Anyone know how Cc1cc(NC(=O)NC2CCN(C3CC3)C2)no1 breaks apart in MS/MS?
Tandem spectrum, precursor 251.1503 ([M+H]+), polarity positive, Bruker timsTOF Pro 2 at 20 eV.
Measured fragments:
tall (>30%) at m/z 127.1235 [C7H15N2+]	153.1030 [C8H13N2O+]	251.1512 [C12H19N4O2+].
medium (5-30%) at m/z 99.0556 [C4H7N2O+]	110.0966 [C7H12N+]	125.0350 [C5H5N2O2+].
CCS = 155.7
